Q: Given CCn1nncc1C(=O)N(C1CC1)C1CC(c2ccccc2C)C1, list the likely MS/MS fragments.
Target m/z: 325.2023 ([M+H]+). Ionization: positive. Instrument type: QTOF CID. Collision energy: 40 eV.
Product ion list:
large [> 30 %]: 105.0704 [C8H9+]; 117.0704 [C9H9+]; 130.0782 [C10H10+]; 145.1015 [C11H13+]
medium [5–30 %]: 91.0548 [C7H7+]; 115.0547 [C9H7+]; 128.0624 [C10H8+]; 129.0700 [C10H9+]; 143.0861 [C11H11+]
small [≤ 5 %]: 79.0552 [C6H7+]; 80.0501 [C5H6N+]; 82.0657 [C5H8N+]; 103.0548 [C8H7+]; 119.0858 [C9H11+]; 207.1247 [C10H15N4O+]; 325.2022 [C19H25N4O+]
CCS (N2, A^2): 185.7
